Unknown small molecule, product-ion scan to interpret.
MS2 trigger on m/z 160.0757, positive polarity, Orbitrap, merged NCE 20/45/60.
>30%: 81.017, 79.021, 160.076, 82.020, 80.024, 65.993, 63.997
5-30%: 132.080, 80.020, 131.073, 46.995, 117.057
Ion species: [M+H-H2O]+. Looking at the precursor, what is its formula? C10H10NO+. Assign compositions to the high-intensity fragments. 132.080 C9H10N+; 131.073 C9H9N+; 117.057 C8H7N+. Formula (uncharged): C10H11NO2. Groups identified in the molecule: carboxylic acid, aniline nitrogen, benzene ring. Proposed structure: CN1CCc2cc(C(=O)O)ccc21.
